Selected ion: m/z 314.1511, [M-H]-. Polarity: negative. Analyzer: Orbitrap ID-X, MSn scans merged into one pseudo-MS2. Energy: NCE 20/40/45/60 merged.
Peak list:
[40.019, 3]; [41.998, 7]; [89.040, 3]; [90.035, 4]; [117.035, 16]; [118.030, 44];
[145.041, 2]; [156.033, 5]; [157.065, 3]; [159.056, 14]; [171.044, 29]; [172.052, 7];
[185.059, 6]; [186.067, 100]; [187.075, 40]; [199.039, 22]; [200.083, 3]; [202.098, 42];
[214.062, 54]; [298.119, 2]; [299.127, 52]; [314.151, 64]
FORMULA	C17H21N3O3
FRAGMENTS	299.127 C16H17N3O3-, 214.062 C11H8N3O2-, 202.098 C11H12N3O-, 187.075 C10H9N3O-, 186.067 C10H8N3O-, 172.052 C9H6N3O-, 159.056 C9H7N2O-, 41.998 CNO-
NEUTRAL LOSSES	CH3 (a methyl radical) to 299.127
SMILES	COc1cccc(-c2cc(NC(=O)C3CCOCC3)n(C)n2)c1
